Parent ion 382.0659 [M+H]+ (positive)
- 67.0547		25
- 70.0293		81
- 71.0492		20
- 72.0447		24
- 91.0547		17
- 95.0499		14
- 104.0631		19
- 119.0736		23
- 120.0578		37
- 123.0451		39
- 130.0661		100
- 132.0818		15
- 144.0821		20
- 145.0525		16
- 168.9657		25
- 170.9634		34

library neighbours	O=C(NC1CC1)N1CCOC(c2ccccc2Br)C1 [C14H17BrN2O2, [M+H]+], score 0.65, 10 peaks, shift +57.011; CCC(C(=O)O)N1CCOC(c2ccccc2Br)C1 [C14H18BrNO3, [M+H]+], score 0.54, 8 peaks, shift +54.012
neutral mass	381.0576
formula	C17H20BrNO4
fragments	130.0661 C9H8N+; 123.0451 C7H7O2+; 120.0578 C8H8O+; 70.0293 C3H4NO+; 67.0547 C5H7+
diagnostic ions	91.0547 = benzyl/tropylium
smiles	O=C(O)CC1(CC(=O)N2CCOC(c3ccc(Br)cc3)C2)CC1
instrument	Bruker timsTOF Pro 2
collision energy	60 eV
ccs	183.2
